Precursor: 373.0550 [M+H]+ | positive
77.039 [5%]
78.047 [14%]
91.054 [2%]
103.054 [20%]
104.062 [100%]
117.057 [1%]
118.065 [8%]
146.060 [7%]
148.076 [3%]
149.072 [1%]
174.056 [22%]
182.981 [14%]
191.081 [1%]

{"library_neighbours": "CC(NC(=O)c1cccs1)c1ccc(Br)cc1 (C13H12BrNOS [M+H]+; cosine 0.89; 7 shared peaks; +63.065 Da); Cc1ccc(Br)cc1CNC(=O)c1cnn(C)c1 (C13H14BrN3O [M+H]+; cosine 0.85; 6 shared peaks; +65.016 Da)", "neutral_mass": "372.0473", "formula": "C18H17BrN2O2", "diagnostic_ions": "77.039 = phenyl", "rdbe": "11", "smiles": "CC(NC(=O)c1ccc2c(c1)CCC(=O)N2)c1ccc(Br)cc1", "instrument": "Bruker timsTOF Pro 2", "collision_energy": "60 eV", "ccs": "187.9"}
